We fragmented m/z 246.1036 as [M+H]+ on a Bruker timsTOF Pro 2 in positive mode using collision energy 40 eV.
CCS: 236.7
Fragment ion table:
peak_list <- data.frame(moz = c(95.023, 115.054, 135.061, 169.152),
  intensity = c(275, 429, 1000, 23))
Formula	C13H12FN3O
Precursor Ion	C13H13FN3O+
Rdbe	9
Smiles	n1[nH]ccc1C(=O)NC1CCc2c(F)cccc21
Name	N-(4-fluoro-2,3-dihydro-1H-inden-1-yl)-1H-pyrazole-3-carboxamide
